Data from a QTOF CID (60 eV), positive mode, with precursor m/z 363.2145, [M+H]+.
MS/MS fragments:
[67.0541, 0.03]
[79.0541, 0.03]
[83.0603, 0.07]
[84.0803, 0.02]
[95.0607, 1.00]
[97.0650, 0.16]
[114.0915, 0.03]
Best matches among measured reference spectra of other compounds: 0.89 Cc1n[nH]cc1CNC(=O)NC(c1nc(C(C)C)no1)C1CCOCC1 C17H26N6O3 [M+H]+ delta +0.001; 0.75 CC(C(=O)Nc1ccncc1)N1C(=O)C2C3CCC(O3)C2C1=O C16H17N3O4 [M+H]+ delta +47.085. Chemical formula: C17H26N6O3. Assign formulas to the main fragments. 97.0650 C6H9O+, 95.0607 C5H7N2+, 83.0603 C4H7N2+. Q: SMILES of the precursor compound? c1(CNC(=O)NC(c2nc(C(C)C)no2)C2CCOCC2)cnn(C)c1.
